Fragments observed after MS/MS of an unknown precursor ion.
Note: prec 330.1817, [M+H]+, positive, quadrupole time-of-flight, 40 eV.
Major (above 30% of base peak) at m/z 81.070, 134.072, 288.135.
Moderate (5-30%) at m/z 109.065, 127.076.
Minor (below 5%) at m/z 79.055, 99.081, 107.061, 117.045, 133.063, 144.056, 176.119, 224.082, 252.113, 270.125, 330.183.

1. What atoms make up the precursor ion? C18H24N3O3+
2. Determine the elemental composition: C18H23N3O3
3. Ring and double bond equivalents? 9
4. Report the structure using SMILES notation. c12ccc(NC(=O)C3CCC(C(=O)O)CC3)cc1cn(C(C)C)n2
